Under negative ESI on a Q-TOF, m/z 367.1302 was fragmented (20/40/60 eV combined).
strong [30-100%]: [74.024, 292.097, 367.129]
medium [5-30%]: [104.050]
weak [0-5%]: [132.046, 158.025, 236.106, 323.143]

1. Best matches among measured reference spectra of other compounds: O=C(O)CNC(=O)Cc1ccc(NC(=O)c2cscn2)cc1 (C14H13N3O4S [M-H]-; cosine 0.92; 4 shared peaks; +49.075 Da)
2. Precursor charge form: [M-H]-
3. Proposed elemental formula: C20H20N2O5
4. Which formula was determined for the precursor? C20H19N2O5-
5. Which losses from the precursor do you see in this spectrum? C2H5NO2 (glycine) to 292.097
6. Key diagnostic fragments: 74.024 = glycinate
7. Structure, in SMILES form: O=C(O)CNC(=O)Cc1ccc(NC(=O)C2OCCc3ccccc32)cc1
